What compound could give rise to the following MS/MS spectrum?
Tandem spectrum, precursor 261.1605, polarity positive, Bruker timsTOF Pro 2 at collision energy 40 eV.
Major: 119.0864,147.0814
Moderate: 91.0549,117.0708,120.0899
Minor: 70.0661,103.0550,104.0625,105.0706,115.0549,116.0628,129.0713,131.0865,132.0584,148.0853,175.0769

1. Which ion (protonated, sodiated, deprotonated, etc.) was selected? [M+H]+
2. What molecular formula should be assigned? C15H20N2O2
3. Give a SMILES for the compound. Cc1cc2c(cc1C)OC(C(=O)N1CCC(N)C1)C2
